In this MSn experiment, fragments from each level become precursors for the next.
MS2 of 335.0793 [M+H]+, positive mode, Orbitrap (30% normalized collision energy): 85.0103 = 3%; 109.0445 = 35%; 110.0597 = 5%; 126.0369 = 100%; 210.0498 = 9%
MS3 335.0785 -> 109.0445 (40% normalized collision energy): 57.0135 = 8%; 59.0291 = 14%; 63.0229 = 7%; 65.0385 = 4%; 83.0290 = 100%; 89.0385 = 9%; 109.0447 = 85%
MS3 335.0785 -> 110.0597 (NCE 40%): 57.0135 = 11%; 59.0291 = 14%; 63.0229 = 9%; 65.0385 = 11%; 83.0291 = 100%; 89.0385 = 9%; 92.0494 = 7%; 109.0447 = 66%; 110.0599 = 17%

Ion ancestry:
C15H16FN4S2+ -(C8H10N4S2)-> C7H6F+
1. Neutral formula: C15H15FN4S2
2. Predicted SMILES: Cc1ccsc1CNn1cnnc1SCc1ccccc1F
